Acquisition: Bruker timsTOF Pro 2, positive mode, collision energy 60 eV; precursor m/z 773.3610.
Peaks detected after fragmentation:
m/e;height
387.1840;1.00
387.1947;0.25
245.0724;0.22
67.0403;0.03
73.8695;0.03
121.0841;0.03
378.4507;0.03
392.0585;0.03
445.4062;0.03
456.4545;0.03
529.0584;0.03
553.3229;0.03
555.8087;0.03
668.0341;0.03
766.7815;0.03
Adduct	[2M+H]+
Neutral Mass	386.1776
Formula	C20H26N4O2S
Smiles	c1ccc2sc(N3CCC(C(=O)N4CCC(CC(N)=O)CC4)CC3)nc2c1
